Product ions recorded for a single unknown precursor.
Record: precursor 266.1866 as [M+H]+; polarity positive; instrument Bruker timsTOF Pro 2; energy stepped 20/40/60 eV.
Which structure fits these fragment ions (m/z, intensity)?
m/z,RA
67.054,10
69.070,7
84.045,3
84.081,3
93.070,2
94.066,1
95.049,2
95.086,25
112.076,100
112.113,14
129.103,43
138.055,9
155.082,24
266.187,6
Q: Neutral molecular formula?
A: C14H23N3O2
Q: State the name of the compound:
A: rac-(1R,3S)-3-[({bicyclo[3.2.0]heptan-6-yl}carbamoyl)amino]cyclopentane-1-carboxamide
Q: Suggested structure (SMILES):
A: NC(=O)C1CCC(NC(=O)NC2CC3CCCC32)C1
